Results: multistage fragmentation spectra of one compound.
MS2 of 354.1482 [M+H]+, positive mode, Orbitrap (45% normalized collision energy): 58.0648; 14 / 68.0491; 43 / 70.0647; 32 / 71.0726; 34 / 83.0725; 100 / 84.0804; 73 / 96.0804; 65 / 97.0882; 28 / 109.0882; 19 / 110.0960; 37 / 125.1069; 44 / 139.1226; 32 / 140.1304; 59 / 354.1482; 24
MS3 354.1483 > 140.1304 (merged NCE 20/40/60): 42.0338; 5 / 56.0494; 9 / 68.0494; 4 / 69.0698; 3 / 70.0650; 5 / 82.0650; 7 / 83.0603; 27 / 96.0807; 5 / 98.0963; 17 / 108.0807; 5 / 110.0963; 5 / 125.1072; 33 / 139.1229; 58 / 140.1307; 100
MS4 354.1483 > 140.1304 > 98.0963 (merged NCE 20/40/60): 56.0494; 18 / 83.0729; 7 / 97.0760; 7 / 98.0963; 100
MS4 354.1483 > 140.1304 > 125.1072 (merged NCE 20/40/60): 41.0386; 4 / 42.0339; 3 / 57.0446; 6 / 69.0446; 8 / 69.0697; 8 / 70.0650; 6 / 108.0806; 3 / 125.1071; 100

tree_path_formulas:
C16H24N3O4S+ -(C8H8NO4S)-> C8H16N2+ -(C2H4N)-> C6H12N+
C16H24N3O4S+ -(C8H8NO4S)-> C8H16N2+ -(CH3)-> C7H13N2+
formula: C16H23N3O4S
smiles: Cc1cc([N+](=O)[O-])c(C)c(S(=O)(=O)N(C)C2CN3CCC2CC3)c1
